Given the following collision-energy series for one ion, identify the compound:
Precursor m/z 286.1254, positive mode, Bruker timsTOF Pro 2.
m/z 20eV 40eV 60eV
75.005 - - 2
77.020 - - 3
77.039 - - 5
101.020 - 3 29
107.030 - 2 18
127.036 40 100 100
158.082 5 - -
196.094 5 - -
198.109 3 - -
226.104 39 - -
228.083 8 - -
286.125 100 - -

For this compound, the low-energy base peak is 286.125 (C14H18F2NO3+) and the high-energy base peak is 127.036 (C7H5F2+).
Adduct: [M+H]+
Fragments: 226.104 C12H14F2NO+, 127.036 C7H5F2+, 107.030 C7H4F+
Formula: C14H17F2NO3
Smiles: COC(=O)C1CN(Cc2cccc(F)c2F)CC(C)O1
Name: methyl (6R)-4-[(2,3-difluorophenyl)methyl]-6-methylmorpholine-2-carboxylate
